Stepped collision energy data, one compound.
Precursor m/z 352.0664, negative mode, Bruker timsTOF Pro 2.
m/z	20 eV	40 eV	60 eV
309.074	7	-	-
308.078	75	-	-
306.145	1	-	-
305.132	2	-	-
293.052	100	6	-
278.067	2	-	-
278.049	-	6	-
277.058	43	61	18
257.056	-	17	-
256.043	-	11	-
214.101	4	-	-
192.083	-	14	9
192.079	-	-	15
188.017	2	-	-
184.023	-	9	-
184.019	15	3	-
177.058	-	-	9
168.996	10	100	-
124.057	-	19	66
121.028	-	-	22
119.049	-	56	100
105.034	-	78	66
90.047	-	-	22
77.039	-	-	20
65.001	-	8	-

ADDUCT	[M-H]-
FRAGMENTS	308.078 C15H15FNO3S-; 256.043 C14H10NO2S-; 168.996 C7H5O3S-; 124.057 C7H7FN-; 121.028 C7H5O2-; 119.049 C8H7O-; 105.034 C7H5O-; 90.047 C7H6-
FORMULA	C16H16FNO5S
SMILES	COc1ccc(CC(=O)O)cc1S(=O)(=O)Nc1cc(C)ccc1F
